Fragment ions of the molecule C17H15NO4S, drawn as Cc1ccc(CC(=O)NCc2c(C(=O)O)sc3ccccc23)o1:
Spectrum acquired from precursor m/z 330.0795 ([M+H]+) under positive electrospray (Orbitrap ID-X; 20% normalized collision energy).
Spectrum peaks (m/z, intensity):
strong (>30%): 191.0161 190.0322
medium (5-30%): 267.0474 95.0491
weak (<5%): 295.0424 152.0706
